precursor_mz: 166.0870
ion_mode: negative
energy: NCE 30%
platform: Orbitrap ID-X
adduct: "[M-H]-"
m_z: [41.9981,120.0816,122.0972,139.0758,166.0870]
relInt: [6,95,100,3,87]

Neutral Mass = 167.0946
Precursor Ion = C9H12NO2-
Fragments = 122.0972 C8H12N-, 120.0816 C8H10N-
Neutral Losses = CO2 (carbon dioxide) to 122.0972, CH2O2 (formic acid (or H2O + CO)) to 120.0816
Formula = C9H13NO2
Rdbe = 4
Groups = carboxylic acid, nitrile
Smiles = N#CC1CCCC(CC(=O)O)C1
Name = 2-(3-CYANOCYCLOHEXYL)ACETIC ACID
